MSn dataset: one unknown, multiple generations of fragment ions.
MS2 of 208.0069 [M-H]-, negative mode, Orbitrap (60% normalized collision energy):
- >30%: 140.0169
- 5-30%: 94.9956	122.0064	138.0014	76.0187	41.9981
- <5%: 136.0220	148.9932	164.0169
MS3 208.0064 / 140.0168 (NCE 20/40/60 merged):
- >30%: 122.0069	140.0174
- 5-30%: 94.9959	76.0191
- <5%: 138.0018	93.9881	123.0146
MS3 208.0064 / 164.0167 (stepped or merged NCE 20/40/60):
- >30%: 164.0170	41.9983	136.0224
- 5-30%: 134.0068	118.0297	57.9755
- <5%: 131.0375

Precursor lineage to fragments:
C9H6NO3S-, minus C3O2 gives C6H6NOS-
C9H6NO3S-, minus CO2 gives C8H6NOS-
Q: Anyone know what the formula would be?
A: C9H7NO3S
Q: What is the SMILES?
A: S1CC(=O)Nc2ccc(C(=O)O)cc21
